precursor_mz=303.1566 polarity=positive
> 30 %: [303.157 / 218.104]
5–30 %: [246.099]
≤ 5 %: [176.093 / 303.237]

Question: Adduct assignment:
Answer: [M+H]+
Question: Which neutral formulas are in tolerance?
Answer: C14H18N6O2 (+0.7 ppm), C10H23FN2O7 (+1.3 ppm), C8H24Cl2N8 (-2.6 ppm), C11H19FN6O3 (-3.1 ppm); 14 CHNOPSFCl formulas within 5 ppm
Question: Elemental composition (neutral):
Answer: C14H18N6O2
Question: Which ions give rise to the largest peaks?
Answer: 246.099 C11H12N5O2+, 218.104 C10H12N5O+
Question: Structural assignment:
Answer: Cc1nnc2c(N3CCOC(C(=O)NC4CC4)C3)nccn12
Question: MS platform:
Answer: Orbitrap ID-X
Question: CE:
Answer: NCE 20%
